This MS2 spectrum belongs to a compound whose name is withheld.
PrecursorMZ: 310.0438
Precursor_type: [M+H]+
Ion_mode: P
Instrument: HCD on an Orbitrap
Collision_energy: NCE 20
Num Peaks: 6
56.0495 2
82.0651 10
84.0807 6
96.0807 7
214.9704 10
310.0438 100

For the [M+H]+ case the neutral comes to 310.0438 - 1.0073 = 309.0365 Da.
The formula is C14H16BrNO2 (+0.3 ppm, RDBE 7).
Working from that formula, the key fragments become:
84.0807 C5H10N+, loss of C9H7BrO2; tetrahydropyridinium (piperidine type)
82.0651 C5H8N+, loss of C9H9BrO2
Substructures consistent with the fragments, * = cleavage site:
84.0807 *C1CCNCC1
82.0651 *C1CCNCC1
Classification: Benzofurans
Everything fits Brofaromine, C14H16BrNO2, SMILES COc1cc(Br)c2oc(C3CCNCC3)cc2c1.
